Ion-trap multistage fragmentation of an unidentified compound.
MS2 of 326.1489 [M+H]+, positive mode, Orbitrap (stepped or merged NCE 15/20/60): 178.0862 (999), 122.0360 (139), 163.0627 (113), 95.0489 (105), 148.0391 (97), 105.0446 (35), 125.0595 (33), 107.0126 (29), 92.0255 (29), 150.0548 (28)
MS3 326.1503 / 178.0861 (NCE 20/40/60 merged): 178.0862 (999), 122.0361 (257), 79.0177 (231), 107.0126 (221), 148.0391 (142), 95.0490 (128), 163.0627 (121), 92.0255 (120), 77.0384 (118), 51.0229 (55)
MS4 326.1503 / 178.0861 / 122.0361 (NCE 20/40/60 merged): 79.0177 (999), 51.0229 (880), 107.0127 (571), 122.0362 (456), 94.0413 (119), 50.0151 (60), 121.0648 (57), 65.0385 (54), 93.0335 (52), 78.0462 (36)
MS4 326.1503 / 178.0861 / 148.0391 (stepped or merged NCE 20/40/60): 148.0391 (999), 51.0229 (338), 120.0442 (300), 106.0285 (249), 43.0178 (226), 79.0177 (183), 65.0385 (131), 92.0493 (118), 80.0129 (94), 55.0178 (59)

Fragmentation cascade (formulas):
C18H20N3O3+, minus C8H8N2O gives C10H12NO2+, minus C3H6N gives C7H6O2+
C18H20N3O3+, minus C8H8N2O gives C10H12NO2+, minus C2H6 gives C8H6NO2+
FORMULA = C18H19N3O3
SMILES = COc1ccc(C(C)=Nn2c(C)cc(C)c(C#N)c2=O)c(OC)c1
NAME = 1-{[(1E)-1-(2,4-dimethoxyphenyl)ethylidene]amino}-4,6-dimethyl-2-oxo-1,2-dihydropyridine-3-carbonitrile
